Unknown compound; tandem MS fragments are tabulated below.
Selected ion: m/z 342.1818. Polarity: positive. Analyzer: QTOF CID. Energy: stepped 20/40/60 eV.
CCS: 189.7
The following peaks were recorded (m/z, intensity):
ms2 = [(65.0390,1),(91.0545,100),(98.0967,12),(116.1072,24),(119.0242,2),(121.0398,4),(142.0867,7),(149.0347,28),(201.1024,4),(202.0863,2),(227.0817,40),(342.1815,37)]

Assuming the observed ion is [M+H]+, M is 342.1818 - 1.0073 = 341.1745 Da.
With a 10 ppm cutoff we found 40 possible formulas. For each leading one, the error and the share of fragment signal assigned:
C19H23N3O3 +1.7 ppm, 100%
C14H24ClN7O +4.2 ppm, 82%
C13H24N7O2P +4.7 ppm, 82%
C12H20FN9O2 +6.2 ppm, 100%
Equal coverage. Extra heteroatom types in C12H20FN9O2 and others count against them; C19H23N3O3 stands (+1.7 ppm, RDBE 10).
Candidate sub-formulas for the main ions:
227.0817 C13H11N2O2+, loss of C6H13NO
201.1024 C12H13N2O+, loss of C7H11NO2
149.0347 C7H5N2O2+, loss of C12H19NO
142.0867 C7H12NO2+, loss of C12H12N2O
116.1072 C6H14NO+, loss of C13H10N2O2
98.0967 C6H12N+, loss of C13H12N2O3
91.0545 C7H7+, loss of C12H17N3O3; benzyl/tropylium
So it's CC(O)C1CCN(C(=O)Nc2ccnc(OCc3ccccc3)c2)C1, which fits C19H23N3O3.
